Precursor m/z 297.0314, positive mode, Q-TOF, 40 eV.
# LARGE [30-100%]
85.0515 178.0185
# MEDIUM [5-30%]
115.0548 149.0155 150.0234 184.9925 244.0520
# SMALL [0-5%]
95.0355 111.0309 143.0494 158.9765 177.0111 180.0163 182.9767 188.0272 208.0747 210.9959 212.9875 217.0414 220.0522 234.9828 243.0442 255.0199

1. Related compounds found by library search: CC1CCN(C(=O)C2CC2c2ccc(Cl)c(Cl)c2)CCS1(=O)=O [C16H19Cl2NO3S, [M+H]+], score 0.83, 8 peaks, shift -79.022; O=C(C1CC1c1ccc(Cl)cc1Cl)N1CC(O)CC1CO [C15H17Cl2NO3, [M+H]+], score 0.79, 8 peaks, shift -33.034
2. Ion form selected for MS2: [M+H]+
3. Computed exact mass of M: 296.0232
4. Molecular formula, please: C12H10Cl2N4O
5. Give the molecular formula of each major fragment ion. 150.0234 C9H7Cl+, 149.0155 C9H6Cl+, 85.0515 C2H5N4+
6. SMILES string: O=C(Nc1nnc[nH]1)C1CC1c1ccc(Cl)c(Cl)c1
7. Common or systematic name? 2-(3,4-dichlorophenyl)-N-(4H-1,2,4-triazol-3-yl)cyclopropane-1-carboxamide
